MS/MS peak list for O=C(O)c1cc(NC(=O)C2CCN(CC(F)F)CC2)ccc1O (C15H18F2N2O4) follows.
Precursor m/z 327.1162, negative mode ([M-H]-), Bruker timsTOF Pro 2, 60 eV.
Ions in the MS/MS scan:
#m/z,intensity
78.036,31
93.035,92
106.030,54
107.038,999
118.029,34
119.050,30
134.024,212
157.052,24
